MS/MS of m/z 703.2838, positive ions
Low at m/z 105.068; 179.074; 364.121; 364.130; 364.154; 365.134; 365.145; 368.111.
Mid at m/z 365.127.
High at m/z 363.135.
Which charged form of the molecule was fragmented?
[2M+Na]+
What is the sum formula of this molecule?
C16H24N2O4S
Fragment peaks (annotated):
363.135 C16H24N2NaO4S+
Sum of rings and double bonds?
6
What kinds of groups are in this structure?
amide; methoxy; sulfonamide; benzene ring; piperidine
What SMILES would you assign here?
COCC(=O)N1CCC(NS(=O)(=O)Cc2ccccc2C)CC1
MS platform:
Bruker timsTOF Pro 2
Which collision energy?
stepped 20/40/60 eV
CCS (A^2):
245.8
